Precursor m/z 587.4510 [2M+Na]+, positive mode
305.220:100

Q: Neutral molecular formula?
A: C16H30N2O2
Q: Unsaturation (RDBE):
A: 3
Q: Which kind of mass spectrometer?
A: Bruker timsTOF Pro 2
Q: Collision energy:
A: 40 eV
Q: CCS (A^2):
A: 241.4
